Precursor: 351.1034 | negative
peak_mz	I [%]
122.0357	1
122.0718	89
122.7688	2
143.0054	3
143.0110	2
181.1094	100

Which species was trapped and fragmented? [M-H]-. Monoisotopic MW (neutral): 352.1102. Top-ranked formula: C16H18ClFN4O2. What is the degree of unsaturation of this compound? 9. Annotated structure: Cc1n[nH]c(C2CCC(CNC(=O)Cc3ccc(F)cc3Cl)O2)n1. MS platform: Bruker timsTOF Pro 2. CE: 40 eV. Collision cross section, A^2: 186.4.
